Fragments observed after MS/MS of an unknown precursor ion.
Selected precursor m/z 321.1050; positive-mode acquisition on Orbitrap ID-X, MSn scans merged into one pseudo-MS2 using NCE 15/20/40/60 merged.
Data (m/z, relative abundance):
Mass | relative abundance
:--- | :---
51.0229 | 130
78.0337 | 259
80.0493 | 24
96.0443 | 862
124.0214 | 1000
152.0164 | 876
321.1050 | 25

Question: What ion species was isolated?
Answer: [M+H]+
Question: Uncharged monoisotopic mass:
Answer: 320.0983
Question: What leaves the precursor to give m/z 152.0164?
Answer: C12H11N
Question: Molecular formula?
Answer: C19H16N2OS
Question: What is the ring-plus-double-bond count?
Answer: 13
Question: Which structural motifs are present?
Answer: amide, thioether, benzene ring, pyridine
Question: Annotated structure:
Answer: O=C(CSc1ccccn1)N(c1ccccc1)c1ccccc1
